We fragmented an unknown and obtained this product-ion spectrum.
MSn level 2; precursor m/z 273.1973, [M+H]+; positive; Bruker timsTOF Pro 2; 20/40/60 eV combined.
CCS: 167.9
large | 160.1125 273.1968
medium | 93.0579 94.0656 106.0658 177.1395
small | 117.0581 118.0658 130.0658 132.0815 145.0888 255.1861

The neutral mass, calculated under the [M+H]+ assumption, is 273.1973 - 1.0073 = 272.1900 Da.
8 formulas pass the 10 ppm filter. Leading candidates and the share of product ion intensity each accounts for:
C17H24N2O +4.3 ppm, 100%
C7H22F2N8O +5.7 ppm, 21%
C10H21FN8 +9.9 ppm, 92%
The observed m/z 255.1861 matches C17H23N2+, which is contained in C17H24N2O and absent from C10H21FN8.
Since C17H24N2O explains more fragment intensity than any rival, it was chosen (+4.3 ppm, RDBE 7).
Main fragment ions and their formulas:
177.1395 C11H17N2+, loss of C6H8O
160.1125 C11H14N+, loss of C6H11NO
132.0815 C9H10N+, loss of C8H15NO
117.0581 C8H7N+, loss of C9H18NO
106.0658 C7H8N+, loss of C10H17NO
94.0656 C6H8N+, loss of C11H17NO
93.0579 C6H7N+, loss of C11H18NO
Putative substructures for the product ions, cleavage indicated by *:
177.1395 *NC(c1ccccn1)C1CCCC1
160.1125 *C(c1ccccn1)C1CCCC1
93.0579 *C(*)c1ccccn1
Compound: N-[cyclopentyl(pyridin-2-yl)methyl]cyclopentanecarboxamide. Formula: C17H24N2O. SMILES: O=C(NC(c1ccccn1)C1CCCC1)C1CCCC1.
